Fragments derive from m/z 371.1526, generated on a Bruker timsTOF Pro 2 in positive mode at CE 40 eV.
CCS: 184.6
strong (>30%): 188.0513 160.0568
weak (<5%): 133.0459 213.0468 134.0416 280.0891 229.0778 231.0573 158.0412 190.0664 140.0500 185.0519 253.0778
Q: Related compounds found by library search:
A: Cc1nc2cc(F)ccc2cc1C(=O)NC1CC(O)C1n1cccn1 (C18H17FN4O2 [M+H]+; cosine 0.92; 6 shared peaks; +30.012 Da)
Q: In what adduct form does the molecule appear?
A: [M+H]+
Q: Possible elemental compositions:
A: C18H26O6S (+0.8 ppm), C19H19FN4O3 (+3.3 ppm), C19H19F5N2 (-4.1 ppm), C18H23FO7 (+6.9 ppm); 88 CHNOPSFCl formulas within 10 ppm
Q: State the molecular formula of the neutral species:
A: C19H19FN4O3
Q: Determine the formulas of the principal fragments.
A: 213.0468 C12H6FN2O+, 188.0513 C11H7FNO+, 160.0568 C10H7FN+
Q: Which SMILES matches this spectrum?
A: COC1CC(c2nnc(C)o2)N(C(=O)c2cc3ccc(F)cc3nc2C)C1
